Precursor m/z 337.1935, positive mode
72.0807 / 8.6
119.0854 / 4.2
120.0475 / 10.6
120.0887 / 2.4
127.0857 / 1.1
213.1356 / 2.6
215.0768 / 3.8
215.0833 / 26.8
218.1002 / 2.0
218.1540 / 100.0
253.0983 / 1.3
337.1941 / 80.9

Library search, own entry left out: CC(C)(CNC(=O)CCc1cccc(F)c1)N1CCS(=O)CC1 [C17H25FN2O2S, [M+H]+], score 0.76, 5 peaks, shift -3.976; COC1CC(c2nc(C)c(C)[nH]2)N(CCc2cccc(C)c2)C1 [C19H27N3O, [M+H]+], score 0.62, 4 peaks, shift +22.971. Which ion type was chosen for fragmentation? [M+H]+. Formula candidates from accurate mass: C18H28N2O2S (-2.8 ppm), C26H24 (-4.7 ppm), C11H22F2N8O2 (+8.5 ppm); 33 CHNOPSFCl formulas within 10 ppm. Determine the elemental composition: C18H28N2O2S. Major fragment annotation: 218.1540 C14H20NO+, 215.0833 C9H15N2O2S+, 120.0475 C4H10NOS+, 119.0854 C9H11+, 72.0807 C4H10N+. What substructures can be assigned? amide; tertiary amine; benzene ring. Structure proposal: Cc1ccc(C)c(CC(=O)NCC(C)(C)N2CCS(=O)CC2)c1. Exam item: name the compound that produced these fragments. 2-(2,5-dimethylphenyl)-N-[2-methyl-2-(1-oxo-1lambda4-thiomorpholin-4-yl)propyl]acetamide. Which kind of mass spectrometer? Bruker timsTOF Pro 2. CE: 20 eV. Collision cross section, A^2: 179.3.
